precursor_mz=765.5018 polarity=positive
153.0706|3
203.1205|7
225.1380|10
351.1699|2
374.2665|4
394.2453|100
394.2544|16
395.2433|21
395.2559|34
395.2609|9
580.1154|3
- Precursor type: [2M+Na]+
- Neutral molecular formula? C22H33N3O2
- The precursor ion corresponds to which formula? C44H66N6NaO4+
- Annotation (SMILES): COC1CCC(CNC(=O)N2CC3CCN(Cc4ccccc4)C3C2)CC1
- MS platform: Bruker timsTOF Pro 2
- Which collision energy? 60 eV
- CCS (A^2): 276.3
